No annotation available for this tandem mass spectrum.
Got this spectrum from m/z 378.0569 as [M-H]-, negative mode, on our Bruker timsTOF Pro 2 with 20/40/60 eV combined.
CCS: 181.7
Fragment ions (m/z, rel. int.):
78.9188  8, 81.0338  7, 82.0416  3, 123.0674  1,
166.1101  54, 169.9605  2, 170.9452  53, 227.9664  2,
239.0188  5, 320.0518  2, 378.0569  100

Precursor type [M-H]-; M(neutral) = 378.0569 + 1.0073 = 379.0642 Da.
The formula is C15H18BrN5O2 (-0.6 ppm, RDBE 9).
Fragments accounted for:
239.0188 C10H12BrN2-, loss of C5H5N3O2
170.9452 C6H4BrO-, loss of C9H13N5O
166.1101 C7H12N5-, loss of C8H5BrO2
81.0338 C5H5O-, loss of C10H12BrN5O
78.9188 Br-, loss of C15H17N5O2; bromide
Which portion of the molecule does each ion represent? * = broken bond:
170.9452 *Oc1ccc(Br)cc1
166.1101 *N1CCN(Cc2nc[nH]n2)CC1
ID: O=C(COc1ccc(Br)cc1)N1CCN(Cc2nc[nH]n2)CC1  FORMULA: C15H18BrN5O2
